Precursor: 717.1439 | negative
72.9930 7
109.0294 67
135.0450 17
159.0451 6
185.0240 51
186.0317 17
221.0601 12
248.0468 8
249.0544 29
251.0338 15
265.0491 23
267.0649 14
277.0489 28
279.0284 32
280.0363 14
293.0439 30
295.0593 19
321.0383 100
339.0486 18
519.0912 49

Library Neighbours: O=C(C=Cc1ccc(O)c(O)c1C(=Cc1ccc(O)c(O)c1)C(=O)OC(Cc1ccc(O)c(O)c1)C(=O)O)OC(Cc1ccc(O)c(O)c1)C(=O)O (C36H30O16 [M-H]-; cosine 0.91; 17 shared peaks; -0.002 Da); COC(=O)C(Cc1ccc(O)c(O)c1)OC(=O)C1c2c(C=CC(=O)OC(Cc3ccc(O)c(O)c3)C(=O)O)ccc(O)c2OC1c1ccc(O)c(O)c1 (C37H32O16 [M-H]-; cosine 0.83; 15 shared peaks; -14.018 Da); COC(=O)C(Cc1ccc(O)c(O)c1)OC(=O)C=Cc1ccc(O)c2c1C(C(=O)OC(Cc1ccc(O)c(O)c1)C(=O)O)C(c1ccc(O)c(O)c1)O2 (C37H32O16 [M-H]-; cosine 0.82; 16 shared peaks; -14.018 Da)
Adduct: [M-H]-
Neutral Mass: 718.1534
Formula: C36H30O16
Class: Phenylpropanoids and polyketides / 2-arylbenzofuran flavonoids
Np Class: Shikimates and Phenylpropanoids; Lignans; Neolignans
Groups: carboxylic acid, ester, phenol, benzene ring
Smiles: O=C(C=Cc1ccc(O)c2c1C(C(=O)OC(Cc1ccc(O)c(O)c1)C(=O)O)C(c1ccc(O)c(O)c1)O2)OC(Cc1ccc(O)c(O)c1)C(=O)O
Name: Salvianolic acid B
Reported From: Salvia miltiorrhiza, Salvia yunnanensis and others
Instrument: Orbitrap ID-X
Collision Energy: merged NCE 15/20/60
